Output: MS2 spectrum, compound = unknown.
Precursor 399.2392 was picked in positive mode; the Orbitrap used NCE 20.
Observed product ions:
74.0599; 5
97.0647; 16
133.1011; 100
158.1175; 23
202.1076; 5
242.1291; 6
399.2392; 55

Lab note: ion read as [M+H]+, so M = 399.2392 - 1.0073 = 398.2319 Da.
With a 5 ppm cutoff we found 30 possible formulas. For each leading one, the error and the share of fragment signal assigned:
C22H30N4O3 +0.3 ppm, 97%
C19H31FN4O4 -2.5 ppm, 96%
C16H31N8O2P +2.9 ppm, 93%
C20H35N2O4P -3.8 ppm, 96%
C15H27FN10O2 +4.2 ppm, 96%
Fragment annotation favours C22H30N4O3, with a +0.3 ppm error and RDBE of 10.
Subformula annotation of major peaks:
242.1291 C14H16N3O+, loss of C8H15NO2
158.1175 C8H16NO2+, loss of C14H15N3O
133.1011 C10H13+, loss of C12H18N4O3
97.0647 C6H9O+, loss of C16H22N4O2
74.0599 C3H8NO+, loss of C19H23N3O2
Putative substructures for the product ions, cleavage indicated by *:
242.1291 *C(=O)Nc1ccnn1Cc1ccc(C(C)C)cc1
158.1175 *N1CCOC2(CCCOC2)C1
133.1011 *Cc1ccc(C(C)C)cc1
97.0647 *CC1(*)CCCOC1
Compound: CC(C)c1ccc(Cn2nccc2NC(=O)N2CCOC3(CCCOC3)C2)cc1; Formula: C22H30N4O3
